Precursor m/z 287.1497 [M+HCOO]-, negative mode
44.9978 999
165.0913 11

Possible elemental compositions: C13H22O4 (-1.3 ppm), C14H23FS (+4.3 ppm)
Which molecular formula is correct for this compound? C13H22O4
Calc. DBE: 3
Molecule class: Sesquiterpenoids
Functional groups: ketone, alcohol
Assigned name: (3S,5R,6R,7E)-3,5,6-Trihydroxy-7-megastigmen-9-one
Structural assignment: CC1(C)CC(O)CC(C)(O)C1(O)C=CC(C)=O
Instrument: Orbitrap ID-X
CE: NCE 20
